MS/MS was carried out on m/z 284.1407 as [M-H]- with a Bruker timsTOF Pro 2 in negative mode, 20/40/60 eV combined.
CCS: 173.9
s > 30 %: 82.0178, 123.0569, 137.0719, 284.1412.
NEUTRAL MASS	285.1477
FORMULA	C16H19N3O2
PRECURSOR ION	C16H18N3O2-
FRAGMENTS	137.0719 C7H9N2O-, 123.0569 C6H7N2O-
GROUPS	amide; benzene ring; pyrimidine
SMILES	Cc1ccccc1CNC(=O)Cn1cnc(C)c(C)c1=O
